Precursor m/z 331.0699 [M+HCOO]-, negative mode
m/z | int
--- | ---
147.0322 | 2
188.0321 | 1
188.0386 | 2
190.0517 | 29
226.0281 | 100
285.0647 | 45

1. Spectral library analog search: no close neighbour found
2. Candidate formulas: C16H9F3N2 (-0.3 ppm), C12H15ClN2O4 (-1.2 ppm), C10H11FN4O5 (+1.2 ppm), C18H10N2O2 (-8.8 ppm); 45 CHNOPSFCl formulas within 10 ppm
3. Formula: C12H15ClN2O4
4. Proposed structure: c1(Cl)ccc(C(=O)N2CCCC(O)(CC(N)=O)C2)o1
5. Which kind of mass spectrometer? Bruker timsTOF Pro 2
6. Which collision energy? 20/40/60 eV combined
7. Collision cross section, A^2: 171.6
